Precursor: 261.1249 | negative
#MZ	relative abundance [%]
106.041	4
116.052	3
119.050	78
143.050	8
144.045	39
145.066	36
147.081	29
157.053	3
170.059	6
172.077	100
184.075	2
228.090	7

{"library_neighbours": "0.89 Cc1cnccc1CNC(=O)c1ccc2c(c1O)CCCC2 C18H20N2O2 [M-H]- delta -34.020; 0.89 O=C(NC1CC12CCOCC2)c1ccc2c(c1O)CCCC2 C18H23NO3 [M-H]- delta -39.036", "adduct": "[M-H]-", "neutral_mass": "262.1317", "candidate_formulas": "C14H18N2O3 (+1.7 ppm), C11H19FN2O4 (-2.7 ppm), C12H23O4P (-4.7 ppm), C14H21ClF2 (+8.4 ppm); 13 CHNOPSFCl formulas within 10 ppm", "formula": "C14H18N2O3", "fragments": "228.090 C13H12N2O2-, 172.077 C11H10NO-, 170.059 C11H8NO-, 147.081 C10H11O-, 145.066 C10H9O-, 144.045 C9H6NO-, 143.050 C10H7O-, 119.050 C8H7O-", "groups": "amide, phenol, benzene ring", "smiles": "CC(NC(=O)c1cc2c(cc1O)CCCC2)C(N)=O", "instrument": "Bruker timsTOF Pro 2", "collision_energy": "60 eV", "ccs": "165.1"}
